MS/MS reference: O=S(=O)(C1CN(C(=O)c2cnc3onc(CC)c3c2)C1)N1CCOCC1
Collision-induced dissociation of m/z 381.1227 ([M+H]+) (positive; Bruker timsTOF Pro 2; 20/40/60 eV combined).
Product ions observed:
100.076/271
119.025/164 <C6H3N2O+>
126.092/367
147.020/969 <C7H3N2O2+>
202.062/132 <C10H8N3O2+>
207.081/197
353.091/803 <C14H17N4O5S+>
381.123/999 <C16H21N4O5S+>
CCS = 193.9
